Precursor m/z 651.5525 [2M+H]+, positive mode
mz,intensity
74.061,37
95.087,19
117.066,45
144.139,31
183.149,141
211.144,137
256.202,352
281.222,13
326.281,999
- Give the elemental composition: C18H35N3O2
- Major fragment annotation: 326.281 C18H36N3O2+, 256.202 C13H26N3O2+, 211.144 C11H19N2O2+, 183.149 C10H19N2O+, 144.139 C8H18NO+, 117.066 C4H9N2O2+, 74.061 C3H8NO+
- Substructure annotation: tertiary amine; urea
- Proposed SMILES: CCC(C)(C)OC1CN(C(=O)NC2CCC(CN(C)C)CC2)C1
- Which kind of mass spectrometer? Bruker timsTOF Pro 2
- CE: 20/40/60 eV combined
- CCS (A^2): 279.8
